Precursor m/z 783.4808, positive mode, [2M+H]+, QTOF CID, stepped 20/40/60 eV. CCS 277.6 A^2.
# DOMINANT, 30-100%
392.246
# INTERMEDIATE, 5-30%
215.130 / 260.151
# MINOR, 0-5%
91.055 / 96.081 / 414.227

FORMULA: C23H29N5O
PRECURSOR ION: C46H59N10O2+
FRAGMENTS: 392.246 C23H30N5O+, 260.151 C13H18N5O+, 215.130 C12H15N4+
SMILES: CCCC(NC(=O)CN1CCC(c2nnc3ccccn23)CC1)c1ccccc1
